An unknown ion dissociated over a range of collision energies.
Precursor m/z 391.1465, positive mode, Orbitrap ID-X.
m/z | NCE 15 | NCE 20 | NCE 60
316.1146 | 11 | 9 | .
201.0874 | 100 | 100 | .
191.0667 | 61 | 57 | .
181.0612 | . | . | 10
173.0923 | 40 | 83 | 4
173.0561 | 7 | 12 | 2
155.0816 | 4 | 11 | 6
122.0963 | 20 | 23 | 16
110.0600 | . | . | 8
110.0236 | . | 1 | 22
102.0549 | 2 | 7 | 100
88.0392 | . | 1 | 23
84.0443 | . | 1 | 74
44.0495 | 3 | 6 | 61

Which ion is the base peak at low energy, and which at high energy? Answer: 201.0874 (C8H13N2O4+) and 102.0549 (C4H8NO2+), respectively.
What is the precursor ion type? [M+H]+. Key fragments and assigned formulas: 316.1146 C12H18N3O7+; 201.0874 C8H13N2O4+; 191.0667 C6H11N2O5+; 181.0612 C8H9N2O3+; 173.0923 C7H13N2O3+; 173.0561 C6H9N2O4+; 155.0816 C7H11N2O2+; 110.0236 C5H4NO2+. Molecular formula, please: C14H22N4O9. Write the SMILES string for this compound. CC(N)C(=O)NC(CCC(=O)O)C(=O)NC(CC(=O)O)C(=O)NCC(=O)O. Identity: Epitalon.
